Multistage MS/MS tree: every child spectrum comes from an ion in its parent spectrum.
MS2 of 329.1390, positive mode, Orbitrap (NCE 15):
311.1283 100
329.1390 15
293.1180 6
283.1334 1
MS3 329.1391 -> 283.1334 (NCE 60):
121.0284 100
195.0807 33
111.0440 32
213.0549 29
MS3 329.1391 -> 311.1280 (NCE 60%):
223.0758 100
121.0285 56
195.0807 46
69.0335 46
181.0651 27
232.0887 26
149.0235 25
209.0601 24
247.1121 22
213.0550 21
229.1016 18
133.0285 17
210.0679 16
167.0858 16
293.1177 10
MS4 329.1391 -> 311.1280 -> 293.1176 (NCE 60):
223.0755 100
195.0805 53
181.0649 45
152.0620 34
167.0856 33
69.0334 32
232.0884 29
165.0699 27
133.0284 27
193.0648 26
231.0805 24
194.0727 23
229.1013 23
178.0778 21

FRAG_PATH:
C19H21O5+ -(CH2O2)-> C18H19O3+
C19H21O5+ -(H2O)-> C19H19O4+ -(H2O)-> C19H17O3+
Fragmented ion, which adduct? [M+H]+. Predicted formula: C19H20O5. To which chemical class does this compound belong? Benzenoids > Tetralins. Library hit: Panglimycin C. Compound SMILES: CC1CC(=O)C2=C(CCC3(O)C2C(=O)c2cccc(O)c2C3O)C1.
